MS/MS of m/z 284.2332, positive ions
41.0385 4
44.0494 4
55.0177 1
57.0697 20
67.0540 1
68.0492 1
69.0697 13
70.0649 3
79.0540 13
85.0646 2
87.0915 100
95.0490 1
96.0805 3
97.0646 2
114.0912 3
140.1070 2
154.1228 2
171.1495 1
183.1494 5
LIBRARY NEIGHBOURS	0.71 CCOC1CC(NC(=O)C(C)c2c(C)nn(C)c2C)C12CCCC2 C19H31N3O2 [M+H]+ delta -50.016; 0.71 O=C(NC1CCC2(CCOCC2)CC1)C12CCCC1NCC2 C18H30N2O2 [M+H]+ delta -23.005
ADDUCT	[M+H]+
CANDIDATE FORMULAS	C15H29N3O2 (-0.2 ppm)
FORMULA	C15H29N3O2
FRAGMENTS	183.1494 C10H19N2O+, 114.0912 C6H12NO+, 87.0915 C4H11N2+, 79.0540 C6H7+, 69.0697 C5H9+, 57.0697 C4H9+, 44.0494 C2H6N+, 41.0385 C3H5+
DIAGNOSTIC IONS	57.0697 = butyl cation
GROUPS	amide, primary amine, piperazine
SMILES	C1CN(C(=O)CC(C)C)CCN1C(=O)CCCCCN
INSTRUMENT	Orbitrap ID-X
COLLISION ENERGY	60% (normalized)
